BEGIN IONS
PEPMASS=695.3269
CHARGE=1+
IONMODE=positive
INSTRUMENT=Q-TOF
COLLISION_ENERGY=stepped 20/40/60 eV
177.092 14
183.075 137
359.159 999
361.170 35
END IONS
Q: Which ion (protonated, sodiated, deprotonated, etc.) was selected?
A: [2M+Na]+
Q: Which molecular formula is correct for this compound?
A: C17H24N2O5
Q: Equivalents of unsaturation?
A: 7
Q: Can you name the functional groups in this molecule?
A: amide, carbamate, benzene ring
Q: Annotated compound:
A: ethyl N-(2-{[2-(2,3-dihydro-1,4-benzodioxin-6-yl)propan-2-yl]carbamoyl}ethyl)carbamate
Q: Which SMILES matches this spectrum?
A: O=C(CCNC(=O)OCC)NC(C)(C)c1ccc2c(c1)OCCO2
